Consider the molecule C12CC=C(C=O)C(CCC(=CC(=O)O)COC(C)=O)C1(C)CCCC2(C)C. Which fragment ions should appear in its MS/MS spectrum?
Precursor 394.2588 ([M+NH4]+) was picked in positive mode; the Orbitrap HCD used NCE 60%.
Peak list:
[69.0695 82]
[81.0695 100]
[95.0851 79]
[105.0695 73]
[109.1008 46]
[119.0852 56]
[131.0852 45]
[145.1008 46]
